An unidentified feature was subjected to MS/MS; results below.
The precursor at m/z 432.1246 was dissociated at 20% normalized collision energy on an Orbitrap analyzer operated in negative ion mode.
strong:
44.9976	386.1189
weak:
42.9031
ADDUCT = [M+HCOO]-
FORMULA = C19H19ClFN5O
SMILES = O=C(NCc1ccc(F)c(Cl)c1)C1CCN(c2nnc3ccccn23)CC1
NAME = N-[(3-CHLORO-4-FLUOROPHENYL)METHYL]-1-{[1,2,4]TRIAZOLO[4,3-A]PYRIDIN-3-YL}PIPERIDINE-4-CARBOXAMIDE
